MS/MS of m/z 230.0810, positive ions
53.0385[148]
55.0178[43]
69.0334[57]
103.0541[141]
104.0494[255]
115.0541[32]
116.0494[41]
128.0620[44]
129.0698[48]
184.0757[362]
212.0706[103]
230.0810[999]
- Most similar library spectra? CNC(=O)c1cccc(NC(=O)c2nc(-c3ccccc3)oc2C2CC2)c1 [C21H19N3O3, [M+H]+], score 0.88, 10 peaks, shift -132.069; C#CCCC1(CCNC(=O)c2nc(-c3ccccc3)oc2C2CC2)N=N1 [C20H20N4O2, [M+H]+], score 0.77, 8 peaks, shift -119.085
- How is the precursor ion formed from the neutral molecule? [M+H]+
- What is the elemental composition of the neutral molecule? C13H11NO3
- Molecular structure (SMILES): O=C(O)c1nc(-c2ccccc2)oc1C1CC1
- Name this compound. 5-CYCLOPROPYL-2-PHENYL-1,3-OXAZOLE-4-CARBOXYLIC ACID
- Which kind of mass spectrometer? Orbitrap ID-X
- Energy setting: merged NCE 15/20/30/60
